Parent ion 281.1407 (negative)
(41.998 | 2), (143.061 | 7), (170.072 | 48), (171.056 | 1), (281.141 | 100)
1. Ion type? [M-H]-
2. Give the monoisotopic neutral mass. 282.1481
3. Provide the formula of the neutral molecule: C16H18N4O
4. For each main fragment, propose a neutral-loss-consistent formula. 170.072 C10H8N3-
5. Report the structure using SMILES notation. O=C(Nc1cnc(-c2ccccc2)nc1)C1CCNCC1
6. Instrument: Orbitrap ID-X
7. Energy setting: stepped or merged NCE 20/60
